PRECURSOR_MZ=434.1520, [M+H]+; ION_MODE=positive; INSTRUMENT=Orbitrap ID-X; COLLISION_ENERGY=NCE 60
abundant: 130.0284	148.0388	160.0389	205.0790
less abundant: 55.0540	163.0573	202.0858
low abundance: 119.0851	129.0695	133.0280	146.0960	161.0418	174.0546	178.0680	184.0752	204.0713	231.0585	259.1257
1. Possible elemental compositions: C17H20FN9O2S (+0.6 ppm), C16H22ClF2N7O3 (+1.5 ppm), C15H31NO9S2 (+1.6 ppm), C24H23N3O3S (-3.0 ppm), C19H21ClFN7O2 (+4.1 ppm); 103 CHNOPSFCl formulas within 5 ppm
2. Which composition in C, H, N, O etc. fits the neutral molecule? C24H23N3O3S
3. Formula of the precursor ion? C24H24N3O3S+
4. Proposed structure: Cc1ccc(-c2nc(NC(=O)C(C(C)C)N3C(=O)c4ccccc4C3=O)sc2C)cc1
